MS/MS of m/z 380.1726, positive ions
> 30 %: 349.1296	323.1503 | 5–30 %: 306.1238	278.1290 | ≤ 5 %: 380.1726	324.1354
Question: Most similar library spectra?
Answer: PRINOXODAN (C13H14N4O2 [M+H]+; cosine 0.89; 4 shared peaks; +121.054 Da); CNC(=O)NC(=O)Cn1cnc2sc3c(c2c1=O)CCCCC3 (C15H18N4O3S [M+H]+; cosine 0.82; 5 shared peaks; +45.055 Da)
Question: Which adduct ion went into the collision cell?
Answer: [M+H]+
Question: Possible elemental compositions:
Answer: C20H21N5O3 (+2.3 ppm), C10H28ClFN7O3P (-2.8 ppm), C11H28Cl2FN7O2 (-3.3 ppm), C10H27F2N7O2S2 (+4.6 ppm); 40 CHNOPSFCl formulas within 5 ppm
Question: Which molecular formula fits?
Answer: C20H21N5O3
Question: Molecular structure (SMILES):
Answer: CNC(=O)NC(=O)Cn1c2c(c(=O)n3nc(-c4cccc(C)c4)cc13)CCC2
Question: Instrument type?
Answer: Orbitrap ID-X
Question: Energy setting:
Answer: NCE 30
